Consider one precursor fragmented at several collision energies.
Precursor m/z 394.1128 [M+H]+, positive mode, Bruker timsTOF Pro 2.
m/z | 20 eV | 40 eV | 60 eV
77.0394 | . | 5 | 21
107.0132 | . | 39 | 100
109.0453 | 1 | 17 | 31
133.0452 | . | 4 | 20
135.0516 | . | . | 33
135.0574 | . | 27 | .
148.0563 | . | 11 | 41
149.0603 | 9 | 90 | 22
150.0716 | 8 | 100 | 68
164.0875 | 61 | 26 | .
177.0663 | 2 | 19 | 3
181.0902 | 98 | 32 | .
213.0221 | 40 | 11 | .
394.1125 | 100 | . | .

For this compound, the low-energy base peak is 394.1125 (C19H21FNO5S+) and the high-energy base peak is 107.0132 (C6H3O2+).
Assign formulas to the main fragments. 213.0221 C9H9O4S+, 164.0875 C10H11FN+, 150.0716 C9H9FN+, 148.0563 C9H7FN+, 133.0452 C9H6F+, 109.0453 C7H6F+, 107.0132 C6H3O2+
Which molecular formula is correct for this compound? C19H20FNO5S
Enter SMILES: O=S(=O)(c1ccc2c(c1)OCCCO2)N1CCOC(c2ccc(F)cc2)C1
